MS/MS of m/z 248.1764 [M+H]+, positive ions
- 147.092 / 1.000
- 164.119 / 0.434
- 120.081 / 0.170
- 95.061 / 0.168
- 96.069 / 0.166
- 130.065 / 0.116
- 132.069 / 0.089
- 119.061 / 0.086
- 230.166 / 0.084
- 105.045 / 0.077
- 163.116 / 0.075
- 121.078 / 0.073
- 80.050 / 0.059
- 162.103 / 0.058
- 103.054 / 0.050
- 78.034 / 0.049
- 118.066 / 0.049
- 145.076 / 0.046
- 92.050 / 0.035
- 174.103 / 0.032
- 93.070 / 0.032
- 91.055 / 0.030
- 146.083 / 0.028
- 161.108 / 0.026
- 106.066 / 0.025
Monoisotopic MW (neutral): 247.1685
Formulas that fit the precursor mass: C14H21N3O (+2.7 ppm), C12H26NO2P (-4.0 ppm), C7H18FN9 (+8.9 ppm); 5 CHNOPSFCl formulas within 10 ppm
What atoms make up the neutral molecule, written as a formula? C14H21N3O
Identify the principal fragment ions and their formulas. 230.166 C14H20N3+, 164.119 C9H14N3+, 147.092 C9H11N2+, 132.069 C8H8N2+, 130.065 C9H8N+, 119.061 C7H7N2+, 105.045 C6H5N2+, 95.061 C5H7N2+
Which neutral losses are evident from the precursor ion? H2O (water) to 230.166
Candidate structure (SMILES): n1cc(N2CCCC2)ccc1NC(=O)C(C)CC
Instrument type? Bruker timsTOF Pro 2
Which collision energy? 40 eV
CCS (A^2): 161.8
